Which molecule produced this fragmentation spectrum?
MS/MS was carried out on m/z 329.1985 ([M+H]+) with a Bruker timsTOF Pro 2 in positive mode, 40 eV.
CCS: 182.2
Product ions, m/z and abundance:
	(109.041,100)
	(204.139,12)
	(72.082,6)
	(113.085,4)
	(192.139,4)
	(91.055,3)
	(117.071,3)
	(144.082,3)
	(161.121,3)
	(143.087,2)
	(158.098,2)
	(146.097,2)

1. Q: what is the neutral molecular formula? C18H24N4O2
2. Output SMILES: CCN1CCOC(CNC(=O)c2cn[nH]c2C)C1c1ccccc1
